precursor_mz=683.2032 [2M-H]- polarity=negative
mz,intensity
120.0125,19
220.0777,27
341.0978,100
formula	C15H19FN2O4S
smiles	O=C(c1cc(F)ccc1O)N1CCCC(N2CCCS2(=O)=O)C1
instrument	Bruker timsTOF Pro 2
collision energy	20/40/60 eV combined
ccs	240.2
